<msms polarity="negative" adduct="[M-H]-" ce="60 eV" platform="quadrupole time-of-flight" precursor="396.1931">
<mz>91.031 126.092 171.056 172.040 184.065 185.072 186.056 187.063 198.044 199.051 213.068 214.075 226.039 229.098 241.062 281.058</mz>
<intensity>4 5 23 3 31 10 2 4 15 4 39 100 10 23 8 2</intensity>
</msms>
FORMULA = C22H27N3O4
SMILES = c1(NC(=O)C2CC(=O)N(C(C)(C)C)C2)cccc(-c2cc(OC)cc(OC)c2)n1
NAME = 1-tert-butyl-N-[6-(3,5-dimethoxyphenyl)pyridin-2-yl]-5-oxopyrrolidine-3-carboxamide
